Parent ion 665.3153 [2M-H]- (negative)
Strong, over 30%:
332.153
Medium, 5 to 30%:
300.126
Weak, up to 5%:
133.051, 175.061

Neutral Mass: 333.1601
Formula: C16H20FN5O2
Groups: amide; methoxy; tertiary amine; benzene ring; pyrrolidine; aryl fluoride
Smiles: COC1CN(CC(=O)NCc2ccccc2F)CC1c1c[nH]nn1
Name: N-[(2-fluorophenyl)methyl]-2-[(3S,4S)-3-methoxy-4-(1H-1,2,3-triazol-4-yl)pyrrolidin-1-yl]acetamide
Instrument: Bruker timsTOF Pro 2
Collision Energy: 40 eV
Ccs: 287.7
